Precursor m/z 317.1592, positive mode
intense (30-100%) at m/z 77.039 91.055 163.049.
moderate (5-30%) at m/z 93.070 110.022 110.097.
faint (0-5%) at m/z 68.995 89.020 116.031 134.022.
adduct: [M+H]+
formula: C14H19F3N4O
fragments: 163.049 C6H6F3N2+, 116.031 C5H4F2N+, 110.097 C7H12N+, 93.070 C7H9+, 91.055 C7H7+
groups: amide; primary amine; pyrazole; trifluoromethyl
smiles: Cn1nc(CNC(=O)C2CC3CC(N)C3C2)cc1C(F)(F)F
instrument: Bruker timsTOF Pro 2
collision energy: 60 eV
